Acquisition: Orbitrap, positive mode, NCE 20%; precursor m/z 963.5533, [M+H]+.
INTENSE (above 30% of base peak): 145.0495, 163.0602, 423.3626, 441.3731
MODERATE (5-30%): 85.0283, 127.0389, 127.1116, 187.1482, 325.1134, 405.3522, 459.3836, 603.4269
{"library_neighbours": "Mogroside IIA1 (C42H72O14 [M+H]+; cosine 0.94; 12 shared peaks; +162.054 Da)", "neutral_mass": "962.5450", "formula": "C48H82O19", "precursor_ion": "C48H83O19+", "class": "Steroidal glycosides", "np_class": "Terpenoids; Triterpenoids", "name": "Mogroside III", "smiles": "CC(CCC(OC1OC(COC2OC(CO)C(O)C(O)C2O)C(O)C(O)C1O)C(C)(C)O)C1CCC2(C)C3CC=C4C(CCC(OC5OC(CO)C(O)C(O)C5O)C4(C)C)C3(C)C(O)CC12C"}
